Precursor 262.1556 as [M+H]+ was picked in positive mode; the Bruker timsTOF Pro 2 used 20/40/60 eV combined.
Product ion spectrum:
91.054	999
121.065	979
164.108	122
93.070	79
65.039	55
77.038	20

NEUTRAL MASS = 261.1477
PRECURSOR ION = C14H20N3O2+
FRAGMENTS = 164.108 C10H14NO+; 121.065 C8H9O+; 93.070 C7H9+; 91.054 C7H7+; 65.039 C5H5+
DIAGNOSTIC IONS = 91.054 = benzyl/tropylium
FORMULA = C14H19N3O2
RDBE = 7
GROUPS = methoxy, tertiary amine, benzene ring
SMILES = n1oc(CN(C)Cc2ccccc2OC)nc1CC
NAME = [(3-ethyl-1,2,4-oxadiazol-5-yl)methyl][(2-methoxyphenyl)methyl]methylamine
